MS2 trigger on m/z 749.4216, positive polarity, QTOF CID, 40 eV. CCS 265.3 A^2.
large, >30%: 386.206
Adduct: [2M+Na]+
Neutral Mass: 363.2158
Formula: C19H29N3O4
Rdbe: 7
